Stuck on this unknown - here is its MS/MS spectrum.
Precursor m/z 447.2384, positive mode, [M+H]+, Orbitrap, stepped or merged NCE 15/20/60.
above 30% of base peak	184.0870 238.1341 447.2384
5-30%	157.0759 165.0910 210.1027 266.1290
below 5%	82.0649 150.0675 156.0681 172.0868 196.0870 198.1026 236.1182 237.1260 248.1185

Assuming [M+H]+, subtracting the adduct gives 447.2384 - 1.0073 = 446.2311 Da for the neutral.
67 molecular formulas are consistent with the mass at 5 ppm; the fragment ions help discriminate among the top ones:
C20H31N8O2P +0.8 ppm, 100%
C26H30N4O3 -1.5 ppm, 100%
C19H27FN10O2 +2.0 ppm, 100%
Result: C26H30N4O3 (-1.5 ppm, RDBE 14). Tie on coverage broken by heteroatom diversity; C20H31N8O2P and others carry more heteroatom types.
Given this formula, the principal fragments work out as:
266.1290 C16H16N3O+, loss of C10H15NO2
238.1341 C15H16N3+, loss of C11H15NO3
210.1027 C13H12N3+, loss of C13H19NO3
184.0870 C11H10N3+, loss of C15H21NO3
165.0910 C10H13O2+, loss of C16H18N4O
157.0759 C10H9N2+, loss of C16H22N2O3
150.0675 C9H10O2+, loss of C17H21N4O
Q: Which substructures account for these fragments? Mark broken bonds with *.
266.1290 *C(=O)C1CCN(c2ccc(-c3ccccc3)nn2)CC1
238.1341 *C1CCN(c2ccc(-c3ccccc3)nn2)CC1
165.0910 *CCc1ccc(OC)c(OC)c1
157.0759 *c1ccc(-c2ccccc2)nn1
The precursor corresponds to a C26H30N4O3 species with structure COc1ccc(CCNC(=O)C2CCN(c3ccc(-c4ccccc4)nn3)CC2)cc1OC.
